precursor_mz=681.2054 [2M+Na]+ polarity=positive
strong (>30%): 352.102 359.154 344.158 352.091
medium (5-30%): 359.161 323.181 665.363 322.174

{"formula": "C15H20FNO4S", "precursor_ion": "C30H40F2N2NaO8S2+", "instrument": "Bruker timsTOF Pro 2", "collision_energy": "20 eV"}
